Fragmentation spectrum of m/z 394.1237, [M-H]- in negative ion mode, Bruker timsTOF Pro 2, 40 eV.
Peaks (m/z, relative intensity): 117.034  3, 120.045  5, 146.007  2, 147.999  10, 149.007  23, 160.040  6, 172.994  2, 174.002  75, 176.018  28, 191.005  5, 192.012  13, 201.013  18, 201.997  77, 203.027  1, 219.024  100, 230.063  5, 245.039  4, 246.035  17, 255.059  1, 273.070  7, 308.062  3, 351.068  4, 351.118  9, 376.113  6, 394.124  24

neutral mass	395.1304
formula	C21H21N3O3S
rdbe	13
groups	amide; phenol; benzene ring; thiazole
smiles	CCCC(NC(=O)c1ccccc1)c1nc(-c2ccc(O)c(C(N)=O)c2)cs1
